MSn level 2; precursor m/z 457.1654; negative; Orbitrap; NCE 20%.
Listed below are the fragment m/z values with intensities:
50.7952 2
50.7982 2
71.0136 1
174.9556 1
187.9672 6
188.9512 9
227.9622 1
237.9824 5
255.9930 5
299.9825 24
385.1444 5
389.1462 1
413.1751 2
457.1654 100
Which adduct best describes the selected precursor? [M-H]-. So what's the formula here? C22H32Cl2N2O4. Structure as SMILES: C(CCC(=O)O)(NC(=O)c1ccc(Cl)c(Cl)c1)C(=O)N(CCCCC)CCCCC. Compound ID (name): Lorglumide.
